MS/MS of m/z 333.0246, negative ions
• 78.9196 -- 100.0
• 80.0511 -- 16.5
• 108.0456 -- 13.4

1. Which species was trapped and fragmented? [M-H]-
2. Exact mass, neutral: 334.0317
3. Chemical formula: C15H15BrN2O2
4. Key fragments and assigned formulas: 108.0456 C6H6NO-, 80.0511 C5H6N-, 78.9196 Br-
5. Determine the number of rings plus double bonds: 9
6. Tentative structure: Cc1ccc(Br)cc1CNC(=O)c1ccn(C)c(=O)c1
7. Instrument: Bruker timsTOF Pro 2
8. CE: 60 eV
9. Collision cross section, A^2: 175.5
